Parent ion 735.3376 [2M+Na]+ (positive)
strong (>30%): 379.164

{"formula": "C20H24N2O4", "fragments": "379.164 C20H24N2NaO4+", "rdbe": "10", "instrument": "Bruker timsTOF Pro 2", "collision_energy": "40 eV", "ccs": "282.9"}
